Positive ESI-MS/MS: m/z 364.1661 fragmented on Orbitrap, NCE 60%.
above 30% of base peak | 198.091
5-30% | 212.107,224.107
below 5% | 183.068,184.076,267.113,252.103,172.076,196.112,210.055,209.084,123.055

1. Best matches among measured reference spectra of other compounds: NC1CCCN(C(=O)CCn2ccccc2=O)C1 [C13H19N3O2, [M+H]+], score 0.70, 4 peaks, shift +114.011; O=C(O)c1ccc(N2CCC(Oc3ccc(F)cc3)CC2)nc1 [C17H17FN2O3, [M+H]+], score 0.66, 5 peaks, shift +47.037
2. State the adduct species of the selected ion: [M+H]+
3. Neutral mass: 363.1583
4. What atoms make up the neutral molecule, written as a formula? C21H21N3O3
5. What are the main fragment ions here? 224.107 C15H14NO+, 212.107 C14H14NO+, 198.091 C13H12NO+
6. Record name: Austamide
7. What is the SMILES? CC1(C)C=CN2C(=O)C3=CCCN3C(=O)C2CC12Nc1ccccc1C2=O
